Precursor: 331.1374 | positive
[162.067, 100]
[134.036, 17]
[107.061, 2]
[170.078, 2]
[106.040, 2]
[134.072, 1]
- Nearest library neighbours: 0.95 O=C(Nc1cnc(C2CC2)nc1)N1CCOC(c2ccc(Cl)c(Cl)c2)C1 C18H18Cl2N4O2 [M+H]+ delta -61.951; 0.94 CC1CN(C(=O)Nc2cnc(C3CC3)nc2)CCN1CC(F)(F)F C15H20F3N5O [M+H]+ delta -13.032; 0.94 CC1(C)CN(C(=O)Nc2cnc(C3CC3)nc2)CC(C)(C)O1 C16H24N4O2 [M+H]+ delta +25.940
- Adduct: [M+H]+
- Anyone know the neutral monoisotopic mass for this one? 330.1292
- Anyone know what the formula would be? C17H16F2N4O
- Structure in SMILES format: O=C(Nc1cnc(C2CC2)nc1)N1CCc2c(F)cc(F)cc2C1
- What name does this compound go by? N-(2-cyclopropylpyrimidin-5-yl)-5,7-difluoro-1,2,3,4-tetrahydroisoquinoline-2-carboxamide
- Which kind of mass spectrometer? Bruker timsTOF Pro 2
- CE: 40 eV
- CCS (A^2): 183.0
